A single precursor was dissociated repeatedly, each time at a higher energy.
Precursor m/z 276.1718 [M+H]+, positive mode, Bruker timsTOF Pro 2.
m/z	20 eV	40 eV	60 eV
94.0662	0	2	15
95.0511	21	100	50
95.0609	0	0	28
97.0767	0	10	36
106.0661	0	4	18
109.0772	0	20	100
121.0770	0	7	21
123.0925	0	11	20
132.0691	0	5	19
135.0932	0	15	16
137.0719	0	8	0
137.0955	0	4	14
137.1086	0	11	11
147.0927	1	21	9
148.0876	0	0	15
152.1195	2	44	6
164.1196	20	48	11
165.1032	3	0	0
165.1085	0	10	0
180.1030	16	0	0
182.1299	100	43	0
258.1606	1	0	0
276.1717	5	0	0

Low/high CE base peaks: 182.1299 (C9H16N3O+) / 109.0772 (C6H9N2+).
Formula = C15H21N3O2
Smiles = Cc1c(C2OCCC2NC(=O)C=C2CCC2)cnn1C
